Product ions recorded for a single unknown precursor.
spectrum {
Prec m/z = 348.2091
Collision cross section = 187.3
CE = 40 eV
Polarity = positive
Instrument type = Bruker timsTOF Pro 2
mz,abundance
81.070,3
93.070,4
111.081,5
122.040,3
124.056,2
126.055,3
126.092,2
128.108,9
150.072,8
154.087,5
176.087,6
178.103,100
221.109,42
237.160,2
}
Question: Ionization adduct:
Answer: [M+H]+
Question: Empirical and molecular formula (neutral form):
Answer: C19H26FN3O2
Question: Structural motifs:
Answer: aniline nitrogen, urea, benzene ring, piperidine, pyrrolidine, aryl fluoride
Question: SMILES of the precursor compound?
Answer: O=C(NC1CCCN(c2cccc(F)c2)C1)N1CCC2(CCOC2)C1
